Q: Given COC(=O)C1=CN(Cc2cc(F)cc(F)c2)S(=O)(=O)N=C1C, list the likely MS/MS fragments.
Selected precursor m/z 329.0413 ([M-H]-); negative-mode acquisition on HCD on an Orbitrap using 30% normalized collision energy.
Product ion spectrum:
above 30% of base peak: m/z 329.041, 265.079, 233.053, 200.997, 138.043, 113.020, 109.991
5-30%: m/z 205.058
